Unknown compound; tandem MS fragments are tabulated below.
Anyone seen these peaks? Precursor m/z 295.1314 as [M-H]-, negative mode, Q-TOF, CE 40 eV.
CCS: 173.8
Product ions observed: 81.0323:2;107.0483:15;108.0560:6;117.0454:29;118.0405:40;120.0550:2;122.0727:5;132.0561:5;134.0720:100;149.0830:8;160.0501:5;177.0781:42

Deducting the [M-H]- adduct from the precursor gives 295.1314 + 1.0073 = 296.1387 Da.
Elemental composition C15H16N6O (+0.4 ppm, RDBE 11), picked from 30 formulas within 10 ppm.
Interpreting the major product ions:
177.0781 C8H9N4O-, loss of C7H6N2
160.0501 C8H6N3O-, loss of C7H9N3
149.0830 C7H9N4-, loss of C8H6N2O
134.0720 C7H8N3-, loss of C8H7N3O
118.0405 C6H4N3-, loss of C9H11N3O
117.0454 C7H5N2-, loss of C8H10N4O
108.0560 C5H6N3-, loss of C10H9N3O
Substructures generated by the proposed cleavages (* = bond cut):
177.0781 *C(=O)N1CCCCC1c1nc[nH]n1
160.0501 *N(*)C(=O)c1ccc(C#N)c(C)n1
149.0830 *N1CCCCC1c1nc[nH]n1
134.0720 *CCCCC(*)c1nc[nH]n1
Answer: C15H16N6O, c1cc(C(=O)N2CCCCC2c2nc[nH]n2)nc(C)c1C#N
